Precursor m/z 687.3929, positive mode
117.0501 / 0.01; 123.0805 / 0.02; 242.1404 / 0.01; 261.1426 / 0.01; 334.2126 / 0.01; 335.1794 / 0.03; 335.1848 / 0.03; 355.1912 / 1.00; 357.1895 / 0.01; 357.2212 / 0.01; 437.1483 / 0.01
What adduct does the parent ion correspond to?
[2M+Na]+
Based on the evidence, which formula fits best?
C18H25FN4O
Q: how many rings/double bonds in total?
8
Notes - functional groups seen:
amide; tertiary amine; pyrrolidine; pyrimidine
Give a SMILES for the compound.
C1CCC=C(C(=O)NCC2CC(F)CN2Cc2cncnc2)CC1
Instrument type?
Bruker timsTOF Pro 2
Which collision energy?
60 eV
CCS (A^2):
259.0
